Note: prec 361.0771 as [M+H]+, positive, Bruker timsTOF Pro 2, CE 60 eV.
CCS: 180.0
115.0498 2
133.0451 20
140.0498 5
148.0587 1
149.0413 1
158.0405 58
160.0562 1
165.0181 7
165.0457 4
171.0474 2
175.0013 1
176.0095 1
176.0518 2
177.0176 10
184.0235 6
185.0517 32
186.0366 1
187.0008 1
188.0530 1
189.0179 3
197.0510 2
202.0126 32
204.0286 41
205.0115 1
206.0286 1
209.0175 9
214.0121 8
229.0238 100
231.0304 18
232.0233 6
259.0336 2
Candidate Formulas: C16H13FN4O3S (+1.6 ppm), C11H20Cl2FN4O2P (+3.7 ppm), C20H18Cl2O2 (+4.0 ppm); 139 CHNOPSFCl formulas within 10 ppm
Formula: C16H13FN4O3S
Smiles: CNC(=O)NC(=O)COc1ncnc2scc(-c3ccc(F)cc3)c12
